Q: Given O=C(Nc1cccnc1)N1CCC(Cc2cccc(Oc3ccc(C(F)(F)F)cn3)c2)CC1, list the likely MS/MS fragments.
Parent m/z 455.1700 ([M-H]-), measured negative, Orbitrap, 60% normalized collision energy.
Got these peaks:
strong (>30%): 119.0248 [C6H3N2O-] 162.0171 [C6H3F3NO-]
medium (5-30%): 41.9981 [CNO-] 93.0455 [C5H5N2-] 250.0481 [C13H7F3NO-] 335.1377 [C18H18F3N2O-]
weak (<5%): 91.0300 [C5H3N2-] 251.0567
